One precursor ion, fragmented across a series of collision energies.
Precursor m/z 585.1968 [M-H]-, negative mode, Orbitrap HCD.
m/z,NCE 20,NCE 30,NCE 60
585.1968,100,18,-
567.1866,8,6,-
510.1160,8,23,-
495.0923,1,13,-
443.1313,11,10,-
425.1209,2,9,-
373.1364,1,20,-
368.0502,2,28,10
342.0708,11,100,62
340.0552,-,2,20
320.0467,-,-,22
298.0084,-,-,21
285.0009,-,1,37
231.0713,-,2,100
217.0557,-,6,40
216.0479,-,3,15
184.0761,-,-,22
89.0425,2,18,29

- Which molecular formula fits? C34H35ClN2O3S
- What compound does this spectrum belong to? Quiflapon
- Annotation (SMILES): Clc1ccc(Cn2c(CC(C)(C)C(=O)O)c(SC(C)(C)C)c3cc(OCc4ccc5ccccc5n4)ccc32)cc1
